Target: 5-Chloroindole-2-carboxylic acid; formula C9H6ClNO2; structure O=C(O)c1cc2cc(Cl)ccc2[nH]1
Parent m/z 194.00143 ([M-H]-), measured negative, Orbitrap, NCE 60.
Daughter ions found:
114.03471 999 C8H4N-
150.01147 237 C8H5ClN-
